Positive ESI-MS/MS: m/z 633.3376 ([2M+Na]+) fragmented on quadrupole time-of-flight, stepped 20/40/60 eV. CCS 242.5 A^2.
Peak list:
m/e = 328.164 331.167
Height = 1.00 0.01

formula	C16H23N3O3
